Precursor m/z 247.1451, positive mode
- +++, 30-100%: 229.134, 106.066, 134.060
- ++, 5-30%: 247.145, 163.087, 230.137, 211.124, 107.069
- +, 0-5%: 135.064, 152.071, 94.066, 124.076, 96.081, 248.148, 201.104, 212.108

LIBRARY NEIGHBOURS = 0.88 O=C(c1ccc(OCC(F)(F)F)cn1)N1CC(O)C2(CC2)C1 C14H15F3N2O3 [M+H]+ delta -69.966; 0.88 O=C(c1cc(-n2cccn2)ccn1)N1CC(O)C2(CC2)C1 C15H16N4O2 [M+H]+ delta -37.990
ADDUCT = [M+H]+
FORMULA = C14H18N2O2
SMILES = CCc1cccnc1C(=O)N1CC(O)C2(CC2)C1
INSTRUMENT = Bruker timsTOF Pro 2
COLLISION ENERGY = 20 eV
CCS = 154.8
